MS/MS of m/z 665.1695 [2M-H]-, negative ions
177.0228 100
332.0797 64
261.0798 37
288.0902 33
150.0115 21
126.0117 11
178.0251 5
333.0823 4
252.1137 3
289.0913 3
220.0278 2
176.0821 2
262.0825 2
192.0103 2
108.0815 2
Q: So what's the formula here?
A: C16H16ClN3O3
Q: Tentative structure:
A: C(=O)(NC(C)(C(=O)O)C1CC1)c1cnn(-c2cccc(Cl)c2)c1
Q: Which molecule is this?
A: 2-{[1-(3-chlorophenyl)-1H-pyrazol-4-yl]formamido}-2-cyclopropylpropanoic acid
Q: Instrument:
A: Bruker timsTOF Pro 2
Q: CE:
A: 60 eV
Q: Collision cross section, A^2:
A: 256.1
